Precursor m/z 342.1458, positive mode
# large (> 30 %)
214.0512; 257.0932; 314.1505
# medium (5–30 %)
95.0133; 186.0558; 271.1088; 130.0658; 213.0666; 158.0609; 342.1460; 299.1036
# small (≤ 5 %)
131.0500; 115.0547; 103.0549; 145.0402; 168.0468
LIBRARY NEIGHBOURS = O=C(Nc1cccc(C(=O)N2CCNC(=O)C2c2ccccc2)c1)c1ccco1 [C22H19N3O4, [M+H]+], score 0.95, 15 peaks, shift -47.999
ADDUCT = [M+H]+
FORMULA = C18H19N3O4
NEUTRAL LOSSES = CO (carbon monoxide) to 314.1505
SMILES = CC1(C)C(=O)NCCN1C(=O)c1cccc(NC(=O)c2ccco2)c1
NAME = N-[3-(2,2-dimethyl-3-oxopiperazine-1-carbonyl)phenyl]furan-2-carboxamide
INSTRUMENT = Bruker timsTOF Pro 2
COLLISION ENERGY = 20/40/60 eV combined
CCS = 184.1
